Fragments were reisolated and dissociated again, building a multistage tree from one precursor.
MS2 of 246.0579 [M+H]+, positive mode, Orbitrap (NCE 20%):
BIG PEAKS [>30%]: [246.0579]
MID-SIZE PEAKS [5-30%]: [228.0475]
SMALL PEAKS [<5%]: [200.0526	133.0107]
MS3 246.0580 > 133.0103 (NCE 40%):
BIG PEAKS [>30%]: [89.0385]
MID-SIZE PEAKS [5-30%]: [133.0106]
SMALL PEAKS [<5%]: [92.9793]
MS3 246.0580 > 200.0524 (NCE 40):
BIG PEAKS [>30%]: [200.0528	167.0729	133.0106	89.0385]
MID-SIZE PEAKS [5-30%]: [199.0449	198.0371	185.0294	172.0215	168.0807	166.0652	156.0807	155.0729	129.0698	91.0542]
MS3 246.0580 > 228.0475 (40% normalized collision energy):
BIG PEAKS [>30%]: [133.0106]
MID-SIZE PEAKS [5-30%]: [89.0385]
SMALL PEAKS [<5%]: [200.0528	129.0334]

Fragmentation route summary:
C13H12NO2S+ -(CH2O2)-> C12H10NS+
C13H12NO2S+ -(H2O)-> C13H10NOS+
formula: C13H11NO2S
smiles: O=C(O)c1sc(C2CC2)nc1-c1ccccc1
